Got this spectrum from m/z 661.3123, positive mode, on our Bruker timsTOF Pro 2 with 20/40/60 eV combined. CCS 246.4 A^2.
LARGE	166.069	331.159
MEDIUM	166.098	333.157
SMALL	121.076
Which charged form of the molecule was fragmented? [2M+H]+. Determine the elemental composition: C17H22N4OS. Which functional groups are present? amide, imidazole, thiazole. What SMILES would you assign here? Cc1csc(C2(NC(=O)C3CCc4[nH]cnc4C3)CCCC2)n1.
